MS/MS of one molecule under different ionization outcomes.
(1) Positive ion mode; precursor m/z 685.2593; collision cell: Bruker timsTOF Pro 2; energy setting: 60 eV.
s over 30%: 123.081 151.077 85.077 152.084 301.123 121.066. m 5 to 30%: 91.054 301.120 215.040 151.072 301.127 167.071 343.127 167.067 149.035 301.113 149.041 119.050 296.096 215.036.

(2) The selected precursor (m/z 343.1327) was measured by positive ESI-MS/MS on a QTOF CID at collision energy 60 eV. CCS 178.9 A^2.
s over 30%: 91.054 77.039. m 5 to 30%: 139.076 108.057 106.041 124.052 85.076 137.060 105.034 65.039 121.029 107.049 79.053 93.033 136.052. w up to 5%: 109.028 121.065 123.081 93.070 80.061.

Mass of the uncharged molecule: 342.1260 from 685.2593 as [2M+H]+; 342.1254 from 343.1327 as [M+H]+.
formula	C15H22N2O5S
fragments	from the [2M+H]+ precursor, 123.081 C8H11O+; 119.050 C8H7O+; 91.054 C7H7+; 85.077 C4H9N2+
smiles	N1(C(C)=O)CCN(S(=O)(=O)c2cc(OC)c(C)cc2OC)CC1
name	1-[4-(2,5-dimethoxy-4-methylbenzenesulfonyl)piperazin-1-yl]ethan-1-one
